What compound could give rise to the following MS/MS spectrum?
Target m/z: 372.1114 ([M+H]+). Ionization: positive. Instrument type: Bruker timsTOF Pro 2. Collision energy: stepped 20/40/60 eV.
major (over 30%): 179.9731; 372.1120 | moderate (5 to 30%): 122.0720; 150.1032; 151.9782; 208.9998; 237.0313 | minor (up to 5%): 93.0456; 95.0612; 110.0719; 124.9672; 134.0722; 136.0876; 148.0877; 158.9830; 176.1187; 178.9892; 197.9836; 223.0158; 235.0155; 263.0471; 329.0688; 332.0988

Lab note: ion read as [M+H]+, so M = 372.1114 - 1.0073 = 371.1041 Da.
Note: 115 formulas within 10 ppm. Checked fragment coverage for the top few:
C12H17F4N5O2S +0.6 ppm, 100%
C13H21F3N3O2PS -0.8 ppm, 100%
C15H16F3N5OS +3.7 ppm, 100%
Peak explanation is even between C15H16F3N5OS and C12H17F4N5O2S. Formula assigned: C15H16F3N5OS (+3.7 ppm, RDBE 9).
Fragment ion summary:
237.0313 C8H8F3N2OS+, loss of C7H9N3
208.9998 C6H4F3N2OS+, loss of C9H13N3
179.9731 C5HF3NOS+, loss of C10H16N4
176.1187 C10H14N3+, loss of C5H3F3N2OS
151.9782 C4HF3NS+, loss of C11H16N4O
The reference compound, Cc1ccc(N2CCCN(C(=O)c3ncsc3C(F)(F)F)CC2)nn1, has the formula C15H16F3N5OS.
